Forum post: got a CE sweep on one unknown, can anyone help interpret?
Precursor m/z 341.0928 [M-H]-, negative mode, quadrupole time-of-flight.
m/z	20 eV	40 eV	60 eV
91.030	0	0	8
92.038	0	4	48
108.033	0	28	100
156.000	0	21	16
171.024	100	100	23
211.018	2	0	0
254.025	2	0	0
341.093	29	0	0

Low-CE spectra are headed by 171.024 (C6H7N2O2S-); high-CE spectra are headed by 108.033 (C5H4N2O-).
FRAGMENTS	171.024 C6H7N2O2S-, 156.000 C5H4N2O2S-, 108.033 C5H4N2O-, 92.038 C5H4N2-
FORMULA	C13H18N4O5S
NAME	3-(6-methanesulfonylpyridin-3-yl)-1-[2-(morpholin-4-yl)-2-oxoethyl]urea
SMILES	CS(=O)(=O)c1ccc(NC(=O)NCC(=O)N2CCOCC2)cn1
